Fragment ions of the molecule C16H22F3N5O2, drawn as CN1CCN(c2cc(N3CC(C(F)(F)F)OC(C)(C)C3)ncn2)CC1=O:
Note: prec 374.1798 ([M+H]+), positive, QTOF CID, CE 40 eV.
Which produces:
High (above 30% of base peak) at m/z 289.1279 303.1433 374.1807.
Mid (5-30%) at m/z 246.1360 290.1257 317.1591 318.1191 346.1855.
Ion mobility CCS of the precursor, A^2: 190.9
